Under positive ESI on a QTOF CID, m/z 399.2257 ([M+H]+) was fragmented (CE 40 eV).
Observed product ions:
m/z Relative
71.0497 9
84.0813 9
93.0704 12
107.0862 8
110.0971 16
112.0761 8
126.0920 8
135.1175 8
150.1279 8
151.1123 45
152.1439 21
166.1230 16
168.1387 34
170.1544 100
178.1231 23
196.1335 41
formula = C21H29F3N2O2
smiles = N(CC(Cc1ccccc1)C(F)(F)F)C(=O)N1CCCC(C2CCCCO2)C1
